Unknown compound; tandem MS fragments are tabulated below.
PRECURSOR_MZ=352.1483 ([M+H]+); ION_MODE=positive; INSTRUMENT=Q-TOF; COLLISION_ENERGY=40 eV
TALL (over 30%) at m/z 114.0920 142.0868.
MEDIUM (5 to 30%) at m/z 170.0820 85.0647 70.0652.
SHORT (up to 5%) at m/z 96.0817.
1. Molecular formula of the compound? C14H20F3N3O4
2. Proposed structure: O=C(CN1CCCCC(O)C1=O)N1CCN(CC(F)(F)F)C(=O)C1
